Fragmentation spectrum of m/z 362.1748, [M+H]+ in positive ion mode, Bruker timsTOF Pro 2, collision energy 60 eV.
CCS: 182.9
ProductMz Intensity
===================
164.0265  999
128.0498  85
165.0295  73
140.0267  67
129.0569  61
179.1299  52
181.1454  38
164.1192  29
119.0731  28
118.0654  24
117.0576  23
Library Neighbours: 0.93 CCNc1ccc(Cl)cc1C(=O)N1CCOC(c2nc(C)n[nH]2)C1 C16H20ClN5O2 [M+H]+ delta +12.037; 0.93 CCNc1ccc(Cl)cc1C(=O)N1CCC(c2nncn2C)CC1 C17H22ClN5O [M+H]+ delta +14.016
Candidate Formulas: C18H24ClN5O (+1.6 ppm), C10H22F3N7O4 (-2.8 ppm), C16H28NO6P (+5.8 ppm); 61 CHNOPSFCl formulas within 10 ppm
Formula: C18H24ClN5O
Rdbe: 9
Smiles: CCNc1ccc(Cl)cc1C(=O)N1CCC(c2n[nH]c(CC)n2)CC1
